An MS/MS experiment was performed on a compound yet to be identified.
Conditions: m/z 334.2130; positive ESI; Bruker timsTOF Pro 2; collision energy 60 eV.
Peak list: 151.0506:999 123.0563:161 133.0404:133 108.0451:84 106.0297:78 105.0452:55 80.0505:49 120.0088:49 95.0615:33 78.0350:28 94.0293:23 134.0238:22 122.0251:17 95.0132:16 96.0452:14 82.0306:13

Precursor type [M+H]+; M(neutral) = 334.2130 - 1.0073 = 333.2057 Da.
Mass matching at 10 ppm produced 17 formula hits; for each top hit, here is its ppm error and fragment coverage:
C18H27N3O3 +1.4 ppm, 99%
C12H28N7O2P +4.5 ppm, 81%
C14H23N9O +9.5 ppm, 95%
C18H27N3O3 explains m/z 120.0088 as C6H2NO2+, a fragment for which C14H23N9O has no subformula.
Consensus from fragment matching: C18H27N3O3 (+1.4 ppm error, RDBE 7).
Breaking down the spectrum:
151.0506 C7H7N2O2+, loss of C11H21NO
133.0404 C7H5N2O+, loss of C11H23NO2
123.0563 C6H7N2O+, loss of C12H21NO2
120.0088 C6H2NO2+, loss of C12H26N2O
108.0451 C6H6NO+, loss of C12H22N2O2
106.0297 C6H4NO+, loss of C12H24N2O2
105.0452 C6H5N2+, loss of C12H23NO3
95.0615 C5H7N2+, loss of C13H21NO3
80.0505 C5H6N+, loss of C13H22N2O3
Explained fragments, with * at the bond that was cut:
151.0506 *C(=O)c1cc(C(N)=O)cn1C
123.0563 *c1cc(C(N)=O)cn1C
80.0505 *c1cc(*)n(C)c1
Annotation: Cn1cc(C(N)=O)cc1C(=O)N1CCCC1C1CCCCC1(C)O, C18H27N3O3
